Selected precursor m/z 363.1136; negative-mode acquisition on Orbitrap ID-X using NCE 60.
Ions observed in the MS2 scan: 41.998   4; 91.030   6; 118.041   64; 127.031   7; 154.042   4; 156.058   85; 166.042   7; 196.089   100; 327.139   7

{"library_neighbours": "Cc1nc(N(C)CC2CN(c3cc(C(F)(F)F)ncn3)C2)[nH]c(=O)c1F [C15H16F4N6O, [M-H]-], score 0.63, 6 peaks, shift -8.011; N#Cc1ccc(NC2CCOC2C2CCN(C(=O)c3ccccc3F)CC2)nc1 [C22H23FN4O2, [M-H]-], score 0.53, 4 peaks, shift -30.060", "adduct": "[M+Cl]-", "candidate_formulas": "C14H27F2O2PS (+1.4 ppm), C16H17FN6O (-1.8 ppm), C18H20F4O (-2.5 ppm), C13H26FO6P (-2.8 ppm); 26 CHNOPSFCl formulas within 5 ppm", "formula": "C16H17FN6O", "precursor_ion": "C16H17ClFN6O-", "fragments": "327.139 C16H16FN6O-, 196.089 C9H11FN3O-, 156.058 C6H7FN3O-, 127.031 C5H4FN2O-, 118.041 C6H4N3-", "rdbe": "11", "groups": "nitrile, pyridine, pyrimidine, aryl fluoride", "smiles": "Cc1nc(N(C)CC2CN(c3ccc(C#N)cn3)C2)[nH]c(=O)c1F"}
